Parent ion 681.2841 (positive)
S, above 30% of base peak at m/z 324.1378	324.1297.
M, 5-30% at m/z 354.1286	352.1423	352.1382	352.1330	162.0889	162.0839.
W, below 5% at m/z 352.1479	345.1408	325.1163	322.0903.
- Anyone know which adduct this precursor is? [2M+Na]+
- Which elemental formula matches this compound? C16H19N5O3
- Structure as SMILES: O=C(O)CCC1CCCCN1C(=O)c1cccc(-n2cnnn2)c1
- MS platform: Bruker timsTOF Pro 2
- Which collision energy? 40 eV
- CCS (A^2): 248.1
